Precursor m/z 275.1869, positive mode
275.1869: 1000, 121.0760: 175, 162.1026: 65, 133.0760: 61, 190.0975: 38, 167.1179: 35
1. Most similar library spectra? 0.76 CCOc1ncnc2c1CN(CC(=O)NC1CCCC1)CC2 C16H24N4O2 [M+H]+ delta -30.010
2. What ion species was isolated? [M+H]+
3. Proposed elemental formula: C15H22N4O
4. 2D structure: Nc1ccnc2c1CN(CC(=O)NCC1CCC1)CC2
5. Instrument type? Orbitrap ID-X
6. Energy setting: 20% (normalized)
